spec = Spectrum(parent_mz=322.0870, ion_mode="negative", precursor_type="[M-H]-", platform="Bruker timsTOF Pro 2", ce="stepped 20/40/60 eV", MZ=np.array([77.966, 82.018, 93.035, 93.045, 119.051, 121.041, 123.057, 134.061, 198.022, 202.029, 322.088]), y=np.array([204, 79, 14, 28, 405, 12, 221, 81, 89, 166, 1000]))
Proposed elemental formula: C14H17N3O4S
What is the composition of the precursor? C14H16N3O4S-
Assign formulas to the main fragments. 202.029 C6H8N3O3S-; 198.022 C8H8NO3S-; 134.061 C8H8NO-; 123.057 C6H7N2O-; 119.051 C8H7O-; 82.018 C3H2N2O-; 77.966 NO2S-
Putative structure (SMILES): CC(NS(=O)(=O)c1cnn2c1OCCC2)c1cccc(O)c1
